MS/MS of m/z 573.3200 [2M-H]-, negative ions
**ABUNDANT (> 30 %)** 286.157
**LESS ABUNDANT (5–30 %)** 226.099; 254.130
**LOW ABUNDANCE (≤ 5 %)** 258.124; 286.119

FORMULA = C16H21N3O2
FRAGMENTS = 286.157 C16H20N3O2-; 258.124 C14H16N3O2-; 254.130 C15H16N3O-; 226.099 C13H12N3O-
SMILES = COCCC1(CNc2nc3ccccc3c(=O)[nH]2)CCC1
INSTRUMENT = Bruker timsTOF Pro 2
COLLISION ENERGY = 20/40/60 eV combined
CCS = 246.1
